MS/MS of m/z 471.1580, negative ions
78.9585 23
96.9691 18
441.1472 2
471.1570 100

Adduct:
[M-H]-
Formula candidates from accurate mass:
C19H29ClN6O4S (-1.4 ppm), C13H28ClF3N6O7 (-1.6 ppm), C22H30FO8P (-2.0 ppm), C20H24F4N6OS (-3.3 ppm), C15H30ClF4N4O4P (+5.0 ppm); 157 CHNOPSFCl formulas within 5 ppm
Suggest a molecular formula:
C22H30FO8P
Indicative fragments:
96.9691 = dihydrogen phosphate; 78.9585 = metaphosphate
Class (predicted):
Lipids and lipid-like molecules > Steroids and steroid derivatives > Pregnane steroids
Functional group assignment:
ketone, alcohol, phosphate, steroid-type tetracycle
What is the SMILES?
CC1CC2C3CCC4=CC(=O)C=CC4(C)C3(F)C(O)CC2(C)C1(O)C(=O)COP(=O)(O)O
Instrument:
Orbitrap ID-X
Which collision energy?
20% (normalized)
